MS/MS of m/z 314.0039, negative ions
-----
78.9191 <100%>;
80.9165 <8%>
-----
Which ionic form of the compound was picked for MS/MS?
[M-H]-
Composition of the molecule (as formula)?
C12H14BrNO4
Exercise: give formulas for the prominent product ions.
78.9191 Br-
Which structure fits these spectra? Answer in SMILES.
c1(OC)cc(C(=O)N(C)CCC(=O)O)ccc1Br
Give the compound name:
3-[1-(4-bromo-3-methoxyphenyl)-N-methylformamido]propanoic acid
Instrument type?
Bruker timsTOF Pro 2
Collision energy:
60 eV
CCS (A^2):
163.6
